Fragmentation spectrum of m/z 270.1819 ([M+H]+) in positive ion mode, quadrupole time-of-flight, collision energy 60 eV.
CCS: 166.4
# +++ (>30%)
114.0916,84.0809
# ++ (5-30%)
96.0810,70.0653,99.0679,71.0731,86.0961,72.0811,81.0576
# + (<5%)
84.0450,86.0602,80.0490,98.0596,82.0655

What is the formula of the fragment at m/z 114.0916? C6H12NO+. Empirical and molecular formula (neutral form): C13H23N3O3. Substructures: amide, lactam, tertiary amine, morpholine. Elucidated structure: CC1CN(CC(=O)NC2CCCCNC2=O)CCO1.
